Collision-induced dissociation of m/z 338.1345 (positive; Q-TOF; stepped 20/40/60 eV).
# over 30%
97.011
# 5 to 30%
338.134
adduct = [M+H]+
neutral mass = 337.1260
candidate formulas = C18H24ClNOS (+1.5 ppm), C13H19ClF3N5 (-2.6 ppm), C16H20FN3O2S (+3.6 ppm), C11H15N9O4 (+7.5 ppm); 58 CHNOPSFCl formulas within 10 ppm
formula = C16H20FN3O2S
smiles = Cc1cc(C(=O)N(C)CC2CC(F)CN2Cc2cccs2)on1
